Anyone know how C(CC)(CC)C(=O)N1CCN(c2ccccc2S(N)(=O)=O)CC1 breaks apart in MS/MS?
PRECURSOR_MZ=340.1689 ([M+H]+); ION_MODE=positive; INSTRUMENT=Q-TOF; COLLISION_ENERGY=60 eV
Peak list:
s, above 30% of base peak: 109.0116	124.0221	136.0222	148.0217	150.0381	162.0388	190.0569 | m, 5-30%: 149.0286
